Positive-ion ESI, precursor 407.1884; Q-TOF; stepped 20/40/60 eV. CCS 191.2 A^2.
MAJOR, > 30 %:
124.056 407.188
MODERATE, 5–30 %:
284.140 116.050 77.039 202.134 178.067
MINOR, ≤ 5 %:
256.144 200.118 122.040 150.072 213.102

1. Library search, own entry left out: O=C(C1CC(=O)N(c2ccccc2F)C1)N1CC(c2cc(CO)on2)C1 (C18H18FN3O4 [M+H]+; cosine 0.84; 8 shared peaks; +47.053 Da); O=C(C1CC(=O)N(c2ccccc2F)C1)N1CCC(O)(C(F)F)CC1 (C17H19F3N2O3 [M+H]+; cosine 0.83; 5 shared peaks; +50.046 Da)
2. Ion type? [M+H]+
3. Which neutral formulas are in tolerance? C23H23FN4O2 (+1.5 ppm), C26H30S2 (+5.5 ppm), C20H27FN4O2S (-6.8 ppm); 126 CHNOPSFCl formulas within 10 ppm
4. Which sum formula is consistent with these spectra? C23H23FN4O2
5. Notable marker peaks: 77.039 = phenyl
6. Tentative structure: N#Cc1ccc(CN2CCN(C(=O)C3CC(=O)N(c4ccccc4F)C3)CC2)cc1
7. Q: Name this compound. 4-({4-[1-(2-fluorophenyl)-5-oxopyrrolidine-3-carbonyl]piperazin-1-yl}methyl)benzonitrile
